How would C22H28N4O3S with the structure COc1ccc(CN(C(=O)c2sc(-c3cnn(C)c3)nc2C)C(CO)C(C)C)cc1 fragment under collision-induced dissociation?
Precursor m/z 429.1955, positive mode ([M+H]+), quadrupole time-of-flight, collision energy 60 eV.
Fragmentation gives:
{121.065, 1.00} "C8H9O+"
{125.017, 0.37}
{180.060, 0.21} "C8H10N3S+"
{206.039, 0.14} "C9H8N3OS+"
{108.056, 0.12}
{139.033, 0.11}
{179.052, 0.09}
{192.060, 0.07}
{178.044, 0.07} "C8H8N3S+"
{91.055, 0.07} "C7H7+"
{112.022, 0.06}
{77.039, 0.06} "C6H5+"
{256.091, 0.05}
{277.112, 0.04} "C13H17N4OS+"
{165.036, 0.04}
{153.048, 0.04}
{265.076, 0.04}
{78.046, 0.03} "C6H6+"
{223.065, 0.03} "C9H11N4OS+"
{138.025, 0.03}
